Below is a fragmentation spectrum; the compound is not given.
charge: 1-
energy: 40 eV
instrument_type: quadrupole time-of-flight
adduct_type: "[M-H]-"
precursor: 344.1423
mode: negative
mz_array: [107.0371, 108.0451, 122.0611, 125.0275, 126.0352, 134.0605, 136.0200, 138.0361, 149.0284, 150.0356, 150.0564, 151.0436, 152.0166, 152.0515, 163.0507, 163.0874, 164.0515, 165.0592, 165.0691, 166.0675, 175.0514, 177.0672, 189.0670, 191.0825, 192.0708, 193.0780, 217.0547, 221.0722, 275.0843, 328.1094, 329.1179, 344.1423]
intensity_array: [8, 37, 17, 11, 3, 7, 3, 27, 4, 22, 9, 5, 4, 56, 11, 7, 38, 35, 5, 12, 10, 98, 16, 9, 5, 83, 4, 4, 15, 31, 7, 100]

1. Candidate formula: C18H20FN3O3
2. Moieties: amide, phenol, methoxy, aniline nitrogen, benzene ring, pyridine, piperazine
3. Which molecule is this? 4-[4-(4-fluoro-3-methoxyphenyl)piperazine-1-carbonyl]-6-methylpyridin-2-ol
4. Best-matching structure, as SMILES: COc1cc(N2CCN(C(=O)c3cc(C)nc(O)c3)CC2)ccc1F
